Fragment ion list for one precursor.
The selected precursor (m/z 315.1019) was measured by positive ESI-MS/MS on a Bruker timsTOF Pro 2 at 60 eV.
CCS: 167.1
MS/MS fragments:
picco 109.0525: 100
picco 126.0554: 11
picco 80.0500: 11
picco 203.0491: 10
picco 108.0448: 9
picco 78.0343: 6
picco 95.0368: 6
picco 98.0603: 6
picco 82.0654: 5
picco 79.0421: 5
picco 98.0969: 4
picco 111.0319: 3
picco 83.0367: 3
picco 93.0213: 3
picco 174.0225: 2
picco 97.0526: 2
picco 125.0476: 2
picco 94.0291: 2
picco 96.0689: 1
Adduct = [M+H]+
Formula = C13H18N2O5S
Name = 1-(N-methyl-5-methoxypyridine-3-sulfonamido)cyclopentane-1-carboxylic acid
Smiles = COc1cncc(S(=O)(=O)N(C)C2(C(=O)O)CCCC2)c1
